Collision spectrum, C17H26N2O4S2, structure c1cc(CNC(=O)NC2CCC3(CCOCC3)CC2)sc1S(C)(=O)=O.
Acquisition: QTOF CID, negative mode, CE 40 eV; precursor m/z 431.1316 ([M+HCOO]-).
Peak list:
m/z = 78.9847,110.0050,152.0048,160.9734,166.1238,196.1341,223.1446,262.1269,305.1324
RA = 7,3,29,68,6,6,41,5,100
assignment = CH3O2S-,C5H4NS-,C6H4N2OS-,C5H5O2S2-,C10H16NO-,C11H18NO2-,C12H19N2O2-,C15H20NOS-,C16H21N2O2S-
Collision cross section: 205.8
